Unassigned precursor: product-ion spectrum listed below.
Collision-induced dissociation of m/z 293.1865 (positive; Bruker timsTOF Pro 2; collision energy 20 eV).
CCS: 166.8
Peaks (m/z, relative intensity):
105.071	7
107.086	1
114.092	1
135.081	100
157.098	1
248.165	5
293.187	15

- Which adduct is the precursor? [M+H]+
- Which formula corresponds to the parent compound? C16H24N2O3
- Enter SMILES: COCC1(C(N)=O)CCCN1Cc1cc(C)ccc1OC
